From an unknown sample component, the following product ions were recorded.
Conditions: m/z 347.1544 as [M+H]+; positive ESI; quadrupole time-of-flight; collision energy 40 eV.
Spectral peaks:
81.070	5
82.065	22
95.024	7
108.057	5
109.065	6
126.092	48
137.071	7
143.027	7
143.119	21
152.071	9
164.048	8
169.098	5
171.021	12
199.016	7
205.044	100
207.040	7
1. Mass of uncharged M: 346.1463
2. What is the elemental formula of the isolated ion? C17H23N4O2S+
3. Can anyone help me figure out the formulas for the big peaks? 205.044 C10H9N2OS+; 152.071 C8H10NO2+; 143.119 C7H15N2O+; 137.071 C7H9N2O+; 126.092 C7H12NO+; 109.065 C7H9O+; 108.057 C5H6N3+; 82.065 C5H8N+
4. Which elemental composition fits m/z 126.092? C7H12NO+
5. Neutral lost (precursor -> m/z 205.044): C7H14N2O
6. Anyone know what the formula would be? C17H22N4O2S
7. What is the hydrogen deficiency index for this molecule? 9
8. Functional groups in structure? amide; urea; benzene ring; piperidine; thiazole
9. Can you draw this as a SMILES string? c1c(CC)ccc2nc(NC(=O)N3CCC(CC(N)=O)CC3)sc12
